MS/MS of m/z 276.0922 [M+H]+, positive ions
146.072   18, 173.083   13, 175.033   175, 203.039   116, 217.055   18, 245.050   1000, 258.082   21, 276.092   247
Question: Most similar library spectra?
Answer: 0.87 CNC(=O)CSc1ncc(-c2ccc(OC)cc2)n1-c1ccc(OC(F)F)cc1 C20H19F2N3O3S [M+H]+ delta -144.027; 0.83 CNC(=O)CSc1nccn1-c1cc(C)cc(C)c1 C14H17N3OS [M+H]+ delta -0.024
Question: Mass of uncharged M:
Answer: 275.0841
Question: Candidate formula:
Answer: C12H13N5OS
Question: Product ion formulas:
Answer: 245.050 C11H9N4OS+; 203.039 C9H7N4S+
Question: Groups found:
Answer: amide, thioether, benzene ring, imidazole
Question: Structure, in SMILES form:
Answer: CNC(=O)CSc1nnc2n(C)c3ccccc3n12
Question: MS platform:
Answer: Bruker timsTOF Pro 2
Question: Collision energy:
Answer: 20 eV
Question: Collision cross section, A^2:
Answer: 157.5
